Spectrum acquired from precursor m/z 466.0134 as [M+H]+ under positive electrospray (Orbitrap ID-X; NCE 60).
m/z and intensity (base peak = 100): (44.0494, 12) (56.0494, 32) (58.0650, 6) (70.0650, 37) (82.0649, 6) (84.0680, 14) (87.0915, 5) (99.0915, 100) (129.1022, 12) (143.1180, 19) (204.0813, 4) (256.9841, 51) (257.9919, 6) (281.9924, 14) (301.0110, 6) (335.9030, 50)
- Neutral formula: C19H21Br2N3O
- Predicted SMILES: OC(CN1CCNCC1)Cn1c2ccc(Br)cc2c2cc(Br)ccc21
